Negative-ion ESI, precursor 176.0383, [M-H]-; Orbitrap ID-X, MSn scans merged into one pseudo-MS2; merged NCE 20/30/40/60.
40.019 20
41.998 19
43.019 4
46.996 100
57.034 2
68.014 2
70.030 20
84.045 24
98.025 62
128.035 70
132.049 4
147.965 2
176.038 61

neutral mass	177.0460
formula	C6H11NO3S
precursor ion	C6H10NO3S-
class	Organic acids and derivatives > Carboxylic acids and derivatives
smiles	OC(=O)C(CCSC)NC=O
name	N-formyl-L-methionine
reported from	Phaseolus vulgaris, Caenorhabditis elegans
